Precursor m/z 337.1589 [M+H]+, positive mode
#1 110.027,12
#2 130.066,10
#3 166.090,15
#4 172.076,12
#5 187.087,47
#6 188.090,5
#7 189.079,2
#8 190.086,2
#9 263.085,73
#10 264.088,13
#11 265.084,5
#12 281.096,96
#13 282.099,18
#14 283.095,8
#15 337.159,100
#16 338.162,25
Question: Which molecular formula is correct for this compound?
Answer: C17H24N2O3S
Question: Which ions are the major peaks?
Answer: 281.096 C13H17N2O3S+; 263.085 C13H15N2O2S+; 187.087 C11H11N2O+
Question: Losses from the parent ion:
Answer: C4H8 (butene) to 281.096
Question: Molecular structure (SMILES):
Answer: O=C(CCn1ccc2ccccc21)NCCS(=O)(=O)C(C)(C)C
Question: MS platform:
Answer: Bruker timsTOF Pro 2
Question: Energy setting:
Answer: 20 eV
Question: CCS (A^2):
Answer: 172.6
